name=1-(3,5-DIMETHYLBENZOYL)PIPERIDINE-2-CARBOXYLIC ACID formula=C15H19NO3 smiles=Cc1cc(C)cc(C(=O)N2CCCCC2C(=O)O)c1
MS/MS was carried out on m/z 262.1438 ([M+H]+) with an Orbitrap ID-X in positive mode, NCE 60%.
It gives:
major (> 30 %) at m/z 105.0697 [C8H9+] / 133.0647 [C9H9O+] / 123.0803 / 79.0540 [C6H7+].
moderate (5–30 %) at m/z 103.0540 [C8H7+] / 95.0490 [C6H7O+].
minor (≤ 5 %) at m/z 77.0384 [C6H5+] / 84.0806 [C5H10N+].
